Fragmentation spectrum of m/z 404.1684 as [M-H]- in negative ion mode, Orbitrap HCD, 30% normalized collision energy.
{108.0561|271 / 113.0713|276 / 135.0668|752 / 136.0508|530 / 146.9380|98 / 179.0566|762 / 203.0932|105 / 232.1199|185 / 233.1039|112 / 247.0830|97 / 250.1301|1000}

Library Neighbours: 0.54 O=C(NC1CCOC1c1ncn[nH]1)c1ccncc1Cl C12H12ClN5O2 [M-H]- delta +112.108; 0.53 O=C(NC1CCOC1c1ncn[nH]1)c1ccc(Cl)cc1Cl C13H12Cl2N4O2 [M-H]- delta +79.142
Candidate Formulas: C17H23N7O5 (-1.0 ppm), C25H27NO2S (-1.4 ppm), C20H30F3NS2 (-3.7 ppm); 55 CHNOPSFCl formulas within 5 ppm
Formula: C17H23N7O5
Fragments: 250.1301 C11H16N5O2-; 247.0830 C11H11N4O3-; 233.1039 C11H13N4O2-; 232.1199 C11H14N5O-; 203.0932 C10H11N4O-; 179.0566 C7H7N4O2-; 113.0713 C5H9N2O-; 108.0561 C5H6N3-
Smiles: CN1C(=O)CC(C(=O)NC(Cc2cnc[nH]2)C(=O)N2CCCC2C(N)=O)NC1=O
Name: Taltirelin
